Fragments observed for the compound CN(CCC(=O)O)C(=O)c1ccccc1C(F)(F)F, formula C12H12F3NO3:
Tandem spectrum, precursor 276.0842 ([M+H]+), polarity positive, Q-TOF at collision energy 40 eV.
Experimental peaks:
173.0217 100 C8H4F3O+
145.0265 52 C7H4F3+
164.0514 6
Ion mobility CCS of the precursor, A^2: 150.3
